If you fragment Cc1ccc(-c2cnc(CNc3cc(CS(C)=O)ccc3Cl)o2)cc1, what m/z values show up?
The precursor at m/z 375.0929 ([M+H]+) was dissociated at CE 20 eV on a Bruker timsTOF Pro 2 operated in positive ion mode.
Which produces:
117.071 8
172.077 100 C11H10NO+
275.119 9
293.084 3 C18H14ClN2+
311.095 13 C18H16ClN2O+
375.094 6 C19H20ClN2O2S+
Ion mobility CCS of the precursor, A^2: 186.1
